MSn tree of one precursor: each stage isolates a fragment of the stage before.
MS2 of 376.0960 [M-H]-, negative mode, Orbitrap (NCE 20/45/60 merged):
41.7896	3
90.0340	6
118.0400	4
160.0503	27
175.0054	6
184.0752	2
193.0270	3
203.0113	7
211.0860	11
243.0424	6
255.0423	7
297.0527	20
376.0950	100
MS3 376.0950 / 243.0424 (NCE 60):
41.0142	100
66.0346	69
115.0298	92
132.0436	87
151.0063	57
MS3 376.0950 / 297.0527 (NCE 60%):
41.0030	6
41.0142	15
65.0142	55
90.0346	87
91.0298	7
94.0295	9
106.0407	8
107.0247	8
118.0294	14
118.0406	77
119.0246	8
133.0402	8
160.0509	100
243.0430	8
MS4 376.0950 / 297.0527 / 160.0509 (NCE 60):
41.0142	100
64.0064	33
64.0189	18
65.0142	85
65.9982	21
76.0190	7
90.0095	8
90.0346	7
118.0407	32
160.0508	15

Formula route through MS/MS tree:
C20H15ClN5O-, minus C8H7NO gives C12H8ClN4-
C20H15ClN5O-, minus C5H5N gives C15H10ClN4O-, minus C7H4ClN gives C8H6N3O-
{"formula": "C20H16ClN5O", "smiles": "O=C1CCCC2=C1C(c1ccccc1Cl)N1NC(c3ccncc3)=NC1=N2"}
